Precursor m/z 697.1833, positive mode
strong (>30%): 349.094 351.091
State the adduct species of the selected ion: [2M+H]+. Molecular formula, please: C17H17ClN2O4. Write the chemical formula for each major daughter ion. 349.094 C17H18ClN2O4+. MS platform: Bruker timsTOF Pro 2. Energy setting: 20 eV. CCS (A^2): 245.3.
